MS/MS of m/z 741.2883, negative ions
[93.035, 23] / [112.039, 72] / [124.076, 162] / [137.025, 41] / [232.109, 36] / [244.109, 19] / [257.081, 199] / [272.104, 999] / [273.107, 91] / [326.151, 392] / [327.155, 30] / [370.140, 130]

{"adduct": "[2M-H]-", "formula": "C19H21N3O5", "fragments": "370.140 C19H20N3O5-, 326.151 C18H20N3O3-, 124.076 C7H10NO-", "smiles": "O=C1CC(C(=O)N(C)Cc2cc(C(=O)O)c(C)o2)CN1Cc1ccccn1", "instrument": "Bruker timsTOF Pro 2", "collision_energy": "60 eV", "ccs": "263.6"}
